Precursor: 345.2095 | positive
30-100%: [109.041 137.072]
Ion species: [M+H]+
Elemental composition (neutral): C19H25FN4O
Peak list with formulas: 137.072 C7H9N2O+; 109.041 C5H5N2O+
What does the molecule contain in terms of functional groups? amide; tertiary amine; benzene ring; pyrazole; aryl fluoride
Name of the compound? 1-(1-ethyl-5-methyl-1H-pyrazole-4-carbonyl)-4-[(4-fluorophenyl)methyl]-1,4-diazepane
Write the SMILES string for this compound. CCn1ncc(C(=O)N2CCCN(Cc3ccc(F)cc3)CC2)c1C
MS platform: Bruker timsTOF Pro 2
Collision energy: 40 eV
CCS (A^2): 182.3
